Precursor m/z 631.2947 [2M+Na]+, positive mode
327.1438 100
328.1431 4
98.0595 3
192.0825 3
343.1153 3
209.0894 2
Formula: C15H20N4O3
Fragments: 327.1438 C15H20N4NaO3+, 98.0595 C5H8NO+
Smiles: CC(O)CNC(=O)NCC(C)c1nc(-c2ccccc2)no1
Name: 3-[(2R)-2-hydroxypropyl]-1-[2-(3-phenyl-1,2,4-oxadiazol-5-yl)propyl]urea
Instrument: Bruker timsTOF Pro 2
Collision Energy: 40 eV
